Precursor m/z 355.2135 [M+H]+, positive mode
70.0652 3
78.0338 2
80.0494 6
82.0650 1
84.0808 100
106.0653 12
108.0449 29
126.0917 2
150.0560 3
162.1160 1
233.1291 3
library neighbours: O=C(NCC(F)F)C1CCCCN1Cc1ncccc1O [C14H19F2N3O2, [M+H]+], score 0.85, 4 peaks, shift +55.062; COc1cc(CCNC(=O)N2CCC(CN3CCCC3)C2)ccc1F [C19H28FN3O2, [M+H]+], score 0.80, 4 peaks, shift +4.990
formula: C20H26N4O2
fragments: 108.0449 C6H6NO+; 106.0653 C7H8N+; 84.0808 C5H10N+
rdbe: 10
smiles: c1ccnc(C(C)NC(=O)c2ccc(C3CCCCN3C(C)=O)n2C)c1
instrument: Bruker timsTOF Pro 2
collision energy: 60 eV
ccs: 192.6
